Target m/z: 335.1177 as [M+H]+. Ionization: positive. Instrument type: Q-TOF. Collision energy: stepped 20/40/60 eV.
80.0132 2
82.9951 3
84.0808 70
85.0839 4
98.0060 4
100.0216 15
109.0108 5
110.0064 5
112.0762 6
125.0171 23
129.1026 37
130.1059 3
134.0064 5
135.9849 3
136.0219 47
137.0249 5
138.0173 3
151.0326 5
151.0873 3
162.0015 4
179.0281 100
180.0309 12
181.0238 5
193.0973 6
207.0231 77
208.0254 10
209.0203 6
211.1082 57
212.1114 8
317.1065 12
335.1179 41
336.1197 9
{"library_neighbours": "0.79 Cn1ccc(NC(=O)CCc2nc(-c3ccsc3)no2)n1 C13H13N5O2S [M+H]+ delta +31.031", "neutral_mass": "334.1100", "formula": "C15H18N4O3S", "fragments": "207.0231 C9H7N2O2S+, 179.0281 C8H7N2OS+, 84.0808 C5H10N+", "groups": "amide, lactam, thiophene", "smiles": "O=C(CCc1nc(-c2ccsc2)no1)NC1CCCCNC1=O"}
